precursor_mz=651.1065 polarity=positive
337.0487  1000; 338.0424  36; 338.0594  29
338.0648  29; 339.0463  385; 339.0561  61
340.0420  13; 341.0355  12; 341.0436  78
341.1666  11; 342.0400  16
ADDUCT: [2M+Na]+
FORMULA: C14H16Cl2N2O2
INSTRUMENT: Bruker timsTOF Pro 2
COLLISION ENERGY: 40 eV
CCS: 235.1
